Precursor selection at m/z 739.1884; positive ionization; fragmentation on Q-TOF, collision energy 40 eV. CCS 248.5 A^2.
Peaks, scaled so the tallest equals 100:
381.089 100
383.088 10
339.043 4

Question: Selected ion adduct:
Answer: [2M+Na]+
Question: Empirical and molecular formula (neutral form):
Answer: C18H18N2O4S
